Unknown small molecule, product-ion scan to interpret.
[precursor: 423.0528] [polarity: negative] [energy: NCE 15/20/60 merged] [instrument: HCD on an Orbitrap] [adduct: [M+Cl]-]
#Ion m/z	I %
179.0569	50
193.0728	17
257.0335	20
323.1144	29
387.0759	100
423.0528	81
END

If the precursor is [M+Cl]-, then M = 423.0528 - 34.9694 = 388.0834 Da.
Only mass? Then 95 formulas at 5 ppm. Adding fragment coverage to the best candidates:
C18H9FN8O2 +0.4 ppm, 87%
C10H10F6N8O2 +0.8 ppm, 87%
C15H18F2N4O2S2 -1.4 ppm, 100%
C17H16N4O5S -1.9 ppm, 100%
Rather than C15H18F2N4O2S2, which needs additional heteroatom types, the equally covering C17H16N4O5S is selected (-1.9 ppm, RDBE 12).
Proposed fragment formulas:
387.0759 C17H15N4O5S-, loss of hydrogen chloride (ClH)
193.0728 C8H9N4O2-, loss of C9H7ClO3S
179.0569 C7H7N4O2-, loss of C10H9ClO3S
Suggested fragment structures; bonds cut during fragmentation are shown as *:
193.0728 *Cn1c(=O)n(C)c(=O)c2c1nc(*)n2C
179.0569 *c1nc2c(c(=O)n(C)c(=O)n2*)n1C
So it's Cn1c(=O)c2c(nc(S(C)(=O)=O)n2C)n(CC#Cc2cccc(O)c2)c1=O, which fits C17H16N4O5S.
